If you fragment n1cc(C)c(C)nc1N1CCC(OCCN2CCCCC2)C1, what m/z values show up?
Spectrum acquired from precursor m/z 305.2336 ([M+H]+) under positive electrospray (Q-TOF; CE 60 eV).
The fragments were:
80.050: 35 C5H6N+, 84.081: 26 C5H10N+, 93.045: 15 C5H5N2+, 107.061: 80 C6H7N2+, 112.113: 100 C7H14N+, 124.087: 21 C6H10N3+,
136.088: 35 C7H10N3+, 148.090: 16, 160.088: 84 C9H10N3+, 161.095: 100, 174.102: 54 C10H12N3+, 176.119: 70 C10H14N3+
Collision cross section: 169.5
